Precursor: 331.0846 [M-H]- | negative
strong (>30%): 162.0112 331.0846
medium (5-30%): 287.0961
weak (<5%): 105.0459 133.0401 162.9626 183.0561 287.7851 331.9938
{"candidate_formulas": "C17H17ClN2O3 (-2.7 ppm), C10H22ClN2O6P (+4.4 ppm), C15H16ClF3N2O (+4.7 ppm), C12H17ClN4O5 (+9.4 ppm); 78 CHNOPSFCl formulas within 10 ppm", "formula": "C17H17ClN2O3", "smiles": "CC1CC(C(=O)O)CN(C(=O)c2ccc(Cl)c3cccnc23)C1", "name": "1-(5-chloroquinoline-8-carbonyl)-5-methylpiperidine-3-carboxylic acid", "instrument": "Bruker timsTOF Pro 2", "collision_energy": "20/40/60 eV combined", "ccs": "188.0"}
